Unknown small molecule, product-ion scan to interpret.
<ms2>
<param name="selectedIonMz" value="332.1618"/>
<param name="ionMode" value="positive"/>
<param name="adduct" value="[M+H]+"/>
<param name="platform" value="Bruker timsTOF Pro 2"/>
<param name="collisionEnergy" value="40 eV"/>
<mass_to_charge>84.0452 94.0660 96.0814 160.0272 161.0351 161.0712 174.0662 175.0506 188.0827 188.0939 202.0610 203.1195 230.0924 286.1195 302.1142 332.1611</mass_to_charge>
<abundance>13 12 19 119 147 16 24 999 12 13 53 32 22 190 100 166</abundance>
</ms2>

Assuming [M+H]+, what neutral mass results? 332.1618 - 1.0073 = 331.1545 Da.
There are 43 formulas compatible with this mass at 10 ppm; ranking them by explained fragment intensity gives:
C17H21N3O4 +4.0 ppm, 96%
C14H23ClFN5O -9.0 ppm, 74%
C11H22N7O3P +7.1 ppm, 25%
C12H22ClN7O2 +6.6 ppm, 23%
C9H25N5O6S +5.9 ppm, 22%
Best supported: C17H21N3O4, mass error +4.0 ppm, RDBE 9.
My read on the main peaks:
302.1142 C15H16N3O4+, loss of C2H6
286.1195 C15H16N3O3+, loss of C2H6O
202.0610 C10H8N3O2+, loss of C7H14O2
175.0506 C9H7N2O2+, loss of C8H15NO2
161.0351 C8H5N2O2+, loss of C9H17NO2
160.0272 C8H4N2O2+, loss of C9H18NO2
All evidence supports C17H21N3O4 with the connectivity C1OCC2C1OC(C)(C)CN2C(=O)c1cnn2cccc(OC)c12.
